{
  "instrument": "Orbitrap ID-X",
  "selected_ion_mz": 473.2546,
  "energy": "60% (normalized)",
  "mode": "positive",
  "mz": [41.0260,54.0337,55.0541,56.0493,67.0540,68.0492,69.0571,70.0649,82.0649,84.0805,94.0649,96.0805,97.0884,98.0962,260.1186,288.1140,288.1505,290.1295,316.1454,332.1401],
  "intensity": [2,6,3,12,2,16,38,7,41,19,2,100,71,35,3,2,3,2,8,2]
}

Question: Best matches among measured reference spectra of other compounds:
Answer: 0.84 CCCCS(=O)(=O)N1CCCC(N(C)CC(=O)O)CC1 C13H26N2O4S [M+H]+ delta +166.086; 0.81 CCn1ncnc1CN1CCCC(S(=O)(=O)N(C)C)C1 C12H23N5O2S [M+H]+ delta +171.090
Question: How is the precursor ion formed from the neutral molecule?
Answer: [M+H]+
Question: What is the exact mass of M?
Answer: 472.2474
Question: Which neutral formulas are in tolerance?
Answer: C28H32N4O3 (-0.2 ppm), C20H36N6O5S (+1.1 ppm), C25H41FO3S2 (-1.7 ppm), C22H42F2O4S2 (-4.1 ppm); 76 CHNOPSFCl formulas within 5 ppm
Question: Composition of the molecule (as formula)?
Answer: C28H32N4O3
Question: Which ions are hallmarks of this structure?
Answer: 70.0649 = pyrrolinium (proline/pyrrolidine immonium)
Question: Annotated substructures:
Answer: tertiary amine; aniline nitrogen; benzene ring; pyrrolidine; pyrimidine
Question: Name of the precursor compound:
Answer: Pacritinib
Question: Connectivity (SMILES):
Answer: C1=CCOCc2cc(ccc2OCCN2CCCC2)Nc2nccc(n2)-c2cccc(c2)COC1
